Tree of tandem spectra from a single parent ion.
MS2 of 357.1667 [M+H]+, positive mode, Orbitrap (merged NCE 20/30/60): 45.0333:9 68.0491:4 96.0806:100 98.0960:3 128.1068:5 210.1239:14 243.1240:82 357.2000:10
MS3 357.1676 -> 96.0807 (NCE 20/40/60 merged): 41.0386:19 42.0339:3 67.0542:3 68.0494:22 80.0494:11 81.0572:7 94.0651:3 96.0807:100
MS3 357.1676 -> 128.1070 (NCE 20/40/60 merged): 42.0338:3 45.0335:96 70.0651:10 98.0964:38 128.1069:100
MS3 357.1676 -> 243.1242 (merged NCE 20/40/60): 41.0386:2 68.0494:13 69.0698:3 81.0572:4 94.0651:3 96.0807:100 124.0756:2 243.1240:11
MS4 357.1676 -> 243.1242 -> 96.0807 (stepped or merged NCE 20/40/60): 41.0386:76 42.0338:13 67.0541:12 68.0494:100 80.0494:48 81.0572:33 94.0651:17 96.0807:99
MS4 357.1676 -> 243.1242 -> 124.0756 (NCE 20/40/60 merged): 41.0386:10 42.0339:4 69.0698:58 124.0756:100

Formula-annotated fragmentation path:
C17H21N6O3+ -(C11H11N5O3)-> C6H10N+
C17H21N6O3+ -(C4H6N2O2)-> C13H15N4O+ -(C7H5N3O)-> C6H10N+
formula	C17H20N6O3
smiles	COCc1noc(C2CCCCN2Cc2nc(-c3ccccn3)no2)n1
name	2-[5-({2-[3-(METHOXYMETHYL)-1,2,4-OXADIAZOL-5-YL]PIPERIDIN-1-YL}METHYL)-1,2,4-OXADIAZOL-3-YL]PYRIDINE
